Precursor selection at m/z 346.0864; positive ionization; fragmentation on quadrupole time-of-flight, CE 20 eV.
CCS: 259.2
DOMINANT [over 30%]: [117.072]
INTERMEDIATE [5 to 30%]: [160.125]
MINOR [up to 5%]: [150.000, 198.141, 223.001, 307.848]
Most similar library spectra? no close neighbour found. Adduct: [M+H]+. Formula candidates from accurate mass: C16H15N3O4S (+2.3 ppm), C13H11N7O5 (-8.8 ppm), C12H19Cl2F2N3O2 (-9.0 ppm), C12H17FN5O2PS (-9.7 ppm); 90 CHNOPSFCl formulas within 10 ppm. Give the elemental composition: C16H15N3O4S. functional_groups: sulfonamide; benzene ring; furan. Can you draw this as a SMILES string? C1(c2ccccc2)CC1S(=O)(=O)NCc1noc(-c2ccco2)n1.
